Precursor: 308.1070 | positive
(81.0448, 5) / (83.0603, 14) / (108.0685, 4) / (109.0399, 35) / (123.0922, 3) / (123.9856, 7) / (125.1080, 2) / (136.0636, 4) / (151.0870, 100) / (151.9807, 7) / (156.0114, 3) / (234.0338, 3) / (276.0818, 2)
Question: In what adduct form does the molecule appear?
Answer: [M+H]+
Question: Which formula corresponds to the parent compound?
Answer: C14H17N3O3S
Question: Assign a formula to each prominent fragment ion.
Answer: 151.9807 C6H2NO2S+, 151.0870 C8H11N2O+, 123.9856 C5H2NOS+, 109.0399 C5H5N2O+, 83.0603 C4H7N2+
Question: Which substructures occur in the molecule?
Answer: ester, amide, methoxy, thiophene, pyrazole
Question: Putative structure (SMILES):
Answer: COC(=O)c1csc(NC(=O)c2cc(C(C)C)nn2C)c1
Question: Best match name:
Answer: methyl 5-[1-methyl-3-(propan-2-yl)-1H-pyrazole-5-amido]thiophene-3-carboxylate
Question: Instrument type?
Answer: Bruker timsTOF Pro 2
Question: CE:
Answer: 40 eV
Question: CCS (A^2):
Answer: 177.6
